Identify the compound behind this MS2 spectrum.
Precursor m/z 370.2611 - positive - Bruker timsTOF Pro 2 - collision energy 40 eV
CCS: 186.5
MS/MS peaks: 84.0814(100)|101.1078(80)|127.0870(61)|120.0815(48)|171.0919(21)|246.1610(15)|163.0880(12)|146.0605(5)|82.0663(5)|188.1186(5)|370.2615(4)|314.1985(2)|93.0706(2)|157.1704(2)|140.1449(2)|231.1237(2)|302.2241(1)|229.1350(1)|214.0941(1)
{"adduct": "[M+H]+", "diagnostic_ions": "84.0814 = tetrahydropyridinium (piperidine type)", "formula": "C21H31N5O", "groups": "tertiary amine; urea; benzene ring; piperidine; pyrazole", "name": "3-(1-tert-butylpiperidin-4-yl)-1-({4-[(1H-pyrazol-1-yl)methyl]phenyl}methyl)urea", "smiles": "CC(C)(C)N1CCC(NC(=O)NCc2ccc(Cn3cccn3)cc2)CC1"}
